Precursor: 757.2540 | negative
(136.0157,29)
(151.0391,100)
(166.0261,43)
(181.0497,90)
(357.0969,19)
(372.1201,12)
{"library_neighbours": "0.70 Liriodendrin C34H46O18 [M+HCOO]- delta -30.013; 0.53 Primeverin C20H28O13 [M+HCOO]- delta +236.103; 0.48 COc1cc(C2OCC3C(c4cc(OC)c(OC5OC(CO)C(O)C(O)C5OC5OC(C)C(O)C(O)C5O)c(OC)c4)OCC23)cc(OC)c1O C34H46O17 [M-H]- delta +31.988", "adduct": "[M+HCOO]-", "neutral_mass": "712.2578", "formula": "C33H44O17", "precursor_ion": "C34H45O19-", "np_class": "Shikimates and Phenylpropanoids > Lignans", "smiles": "COc1cc(C2OCC3C(c4cc(OC)c(OC5OC(CO)C(O)C(O)C5O)c(OC)c4)OCC23)ccc1OC1OC(CO)C(O)C(O)C1O", "name": "(+)-Medioresinol Di-O-", "main_family": "Araliaceae", "instrument": "Orbitrap ID-X", "collision_energy": "NCE 60%"}
